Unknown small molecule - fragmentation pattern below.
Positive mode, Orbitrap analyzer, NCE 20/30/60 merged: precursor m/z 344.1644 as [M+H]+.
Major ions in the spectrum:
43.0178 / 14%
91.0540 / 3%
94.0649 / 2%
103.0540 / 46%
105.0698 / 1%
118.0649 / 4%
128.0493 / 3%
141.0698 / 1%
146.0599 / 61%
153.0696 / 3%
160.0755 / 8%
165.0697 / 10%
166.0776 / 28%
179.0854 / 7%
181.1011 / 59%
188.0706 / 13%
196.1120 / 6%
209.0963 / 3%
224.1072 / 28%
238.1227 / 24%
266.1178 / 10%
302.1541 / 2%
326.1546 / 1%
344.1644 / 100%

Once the [M+H]+ adduct is accounted for, M = 344.1644 - 1.0073 = 343.1571 Da.
Even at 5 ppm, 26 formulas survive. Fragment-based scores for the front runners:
C23H21NO2 -0.3 ppm, 100%
C13H19F2N7O2 +0.9 ppm, 96%
C20H22FNO3 -3.6 ppm, 100%
C16H18FN7O +4.2 ppm, 93%
Coverage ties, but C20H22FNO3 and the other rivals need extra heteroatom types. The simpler C23H21NO2 is right (-0.3 ppm; RDBE 14).
Reading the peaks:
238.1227 C16H16NO+, loss of C7H6O
224.1072 C15H14NO+, loss of C8H8O
188.0706 C11H10NO2+, loss of C12H12
181.1011 C14H13+, loss of C9H9NO2
166.0776 C13H10+, loss of C10H12NO2
165.0697 C13H9+, loss of C10H13NO2
146.0599 C9H8NO+, loss of C14H14O
103.0540 C8H7+, loss of C15H15NO2
43.0178 C2H3O+, loss of C21H19NO
Structure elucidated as CC(=O)c1cccc(NC(=O)C(C)(c2ccccc2)c2ccccc2)c1; its formula is C23H21NO2.
